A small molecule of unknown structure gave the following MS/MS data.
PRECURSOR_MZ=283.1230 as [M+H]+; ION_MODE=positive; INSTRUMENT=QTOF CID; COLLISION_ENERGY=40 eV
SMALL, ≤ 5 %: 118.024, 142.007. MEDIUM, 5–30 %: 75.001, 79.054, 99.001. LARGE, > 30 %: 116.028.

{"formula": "C12H18N4O2S", "smiles": "Cc1nnc(NC(=O)NC2CC3CC(CO)CC32)s1"}
